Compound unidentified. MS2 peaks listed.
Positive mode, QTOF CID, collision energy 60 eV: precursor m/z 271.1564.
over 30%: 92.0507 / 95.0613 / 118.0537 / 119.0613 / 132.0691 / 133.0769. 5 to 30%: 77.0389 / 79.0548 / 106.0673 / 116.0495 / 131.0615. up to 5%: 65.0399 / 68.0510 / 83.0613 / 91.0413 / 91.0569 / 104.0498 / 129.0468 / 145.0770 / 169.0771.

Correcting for [M+H]+, the parent compound comes out at 271.1564 - 1.0073 = 270.1491 Da.
Candidates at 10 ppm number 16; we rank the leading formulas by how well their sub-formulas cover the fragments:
C15H18N4O +3.9 ppm, 97%
C8H15FN10 +9.6 ppm, 97%
C12H19FN4O2 -0.3 ppm, 95%
C13H23N2O2P -2.2 ppm, 93%
C12H22N4OS -8.5 ppm, 92%
Both C15H18N4O and C8H15FN10 annotate the same product ions, yet the formula is C15H18N4O (+3.9 ppm, RDBE 9).
Going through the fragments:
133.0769 C8H9N2+, loss of C7H10N2O
119.0613 C7H7N2+, loss of C8H12N2O
118.0537 C7H6N2+, loss of C8H13N2O
95.0613 C5H7N2+, loss of C10H12N2O
92.0507 C6H6N+, loss of C9H13N3O
What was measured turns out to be CC1CN(Cc2ccnn2C)c2ccccc2NC1=O, i.e. C15H18N4O.
Stereo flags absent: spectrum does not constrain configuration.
